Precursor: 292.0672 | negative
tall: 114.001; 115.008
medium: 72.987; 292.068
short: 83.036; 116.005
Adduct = [M-H]-
Candidate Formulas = C12H12FN5OS (-0.6 ppm), C7H12F5N5S (+3.8 ppm), C6H14F3N5O3S (-8.4 ppm), C12H7N9O (-9.8 ppm); 42 CHNOPSFCl formulas within 10 ppm
Formula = C12H12FN5OS
Smiles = Nc1nnc(SC2CCN(c3ccccc3F)C2=O)[nH]1
Instrument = Bruker timsTOF Pro 2
Collision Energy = 20/40/60 eV combined
Ccs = 162.8
